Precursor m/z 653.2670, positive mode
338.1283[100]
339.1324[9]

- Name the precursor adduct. [2M+Na]+
- Calc. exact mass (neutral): 315.1383
- Molecular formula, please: C17H18FN3O2
- Which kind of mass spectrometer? Bruker timsTOF Pro 2
- Energy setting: 40 eV
- CCS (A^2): 243.7
